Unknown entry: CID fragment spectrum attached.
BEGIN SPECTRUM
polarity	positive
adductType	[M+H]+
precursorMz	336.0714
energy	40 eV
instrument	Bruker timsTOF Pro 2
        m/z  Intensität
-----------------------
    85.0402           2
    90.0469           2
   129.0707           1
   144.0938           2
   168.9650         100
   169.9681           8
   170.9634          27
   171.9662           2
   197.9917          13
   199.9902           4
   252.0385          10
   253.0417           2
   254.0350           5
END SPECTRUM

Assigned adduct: [M+H]+. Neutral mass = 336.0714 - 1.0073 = 335.0641 Da.
Elemental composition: C15H18BrN3O, +2.4 ppm, RDBE 8.
Going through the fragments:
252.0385 C12H15BrN+, loss of C3H4N2O
197.9917 C8H9BrN+, loss of C7H10N2O
168.9650 C7H6Br+, loss of C8H13N3O
The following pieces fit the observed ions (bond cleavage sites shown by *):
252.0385 *CN(Cc1cccc(Br)c1)CC1CC1
168.9650 *Cc1cccc(Br)c1
What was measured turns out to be Cc1nnc(CN(Cc2cccc(Br)c2)CC2CC2)o1, i.e. C15H18BrN3O.
